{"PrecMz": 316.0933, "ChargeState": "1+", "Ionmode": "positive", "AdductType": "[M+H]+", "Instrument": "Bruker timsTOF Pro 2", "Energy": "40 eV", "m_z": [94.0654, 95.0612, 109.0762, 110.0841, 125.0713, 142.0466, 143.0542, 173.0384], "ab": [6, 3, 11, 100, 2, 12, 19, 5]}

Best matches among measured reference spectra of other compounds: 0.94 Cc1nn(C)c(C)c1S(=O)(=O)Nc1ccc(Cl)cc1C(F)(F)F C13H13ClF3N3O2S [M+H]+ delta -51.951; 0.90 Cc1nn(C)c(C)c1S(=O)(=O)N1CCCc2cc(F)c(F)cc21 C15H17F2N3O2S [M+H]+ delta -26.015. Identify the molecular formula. C13H15F2N3O2S. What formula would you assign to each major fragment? 173.0384 C6H9N2O2S+, 142.0466 C7H6F2N+, 110.0841 C6H10N2+, 109.0762 C6H9N2+, 94.0654 C6H8N+. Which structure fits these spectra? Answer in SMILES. Cc1nn(C)c(C)c1S(=O)(=O)N(C)c1cc(F)ccc1F. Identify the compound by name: N-(2,5-difluorophenyl)-N,1,3,5-tetramethyl-1H-pyrazole-4-sulfonamide.
